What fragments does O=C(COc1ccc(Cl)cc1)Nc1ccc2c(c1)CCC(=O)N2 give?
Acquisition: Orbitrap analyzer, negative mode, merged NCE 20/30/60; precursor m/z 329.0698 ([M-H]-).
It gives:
126.995/1.00
161.071/0.02
162.055/0.12
201.066/0.05
235.087/0.03
271.063/0.60
329.069/0.47
